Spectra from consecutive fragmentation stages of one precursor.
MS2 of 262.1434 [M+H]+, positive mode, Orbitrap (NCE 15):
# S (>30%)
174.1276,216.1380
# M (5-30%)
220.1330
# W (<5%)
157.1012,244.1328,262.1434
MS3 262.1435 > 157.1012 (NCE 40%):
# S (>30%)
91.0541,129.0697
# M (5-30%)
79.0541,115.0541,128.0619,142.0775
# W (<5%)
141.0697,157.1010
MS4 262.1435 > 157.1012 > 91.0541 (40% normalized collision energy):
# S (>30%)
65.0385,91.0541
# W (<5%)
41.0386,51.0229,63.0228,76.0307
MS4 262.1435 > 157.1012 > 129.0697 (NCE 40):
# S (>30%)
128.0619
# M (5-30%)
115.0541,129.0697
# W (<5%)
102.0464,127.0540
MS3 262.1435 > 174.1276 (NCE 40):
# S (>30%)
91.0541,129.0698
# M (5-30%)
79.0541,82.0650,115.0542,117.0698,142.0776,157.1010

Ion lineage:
C15H20NO3+ -(C3H7NO3)-> C12H13+ -(C5H6)-> C7H7+
C15H20NO3+ -(C3H7NO3)-> C12H13+ -(C2H4)-> C10H9+
C15H20NO3+ -(C3H4O3)-> C12H16N+
Top-ranked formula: C15H19NO3. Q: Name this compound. 1-acetamido-4-phenylcyclohexane-1-carboxylic acid. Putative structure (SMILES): CC(=O)NC1(C(=O)O)CCC(c2ccccc2)CC1.
